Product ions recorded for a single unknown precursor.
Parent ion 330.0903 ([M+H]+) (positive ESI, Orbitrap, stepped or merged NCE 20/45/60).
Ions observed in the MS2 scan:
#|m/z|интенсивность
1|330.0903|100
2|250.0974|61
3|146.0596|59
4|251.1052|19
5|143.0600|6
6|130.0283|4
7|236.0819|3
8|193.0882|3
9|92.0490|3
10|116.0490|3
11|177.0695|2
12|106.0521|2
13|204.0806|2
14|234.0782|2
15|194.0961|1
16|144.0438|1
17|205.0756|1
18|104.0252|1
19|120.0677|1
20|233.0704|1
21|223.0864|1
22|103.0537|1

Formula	C16H15N3O3S
Groups	aniline nitrogen; sulfonamide; benzene ring
Smiles	Cc1nn(-c2ccc(NS(C)(=O)=O)cc2)c(=O)c2ccccc12
Name	N-[4-(4-methyl-1-oxophthalazin-2(1H)-yl)phenyl]methanesulfonamide
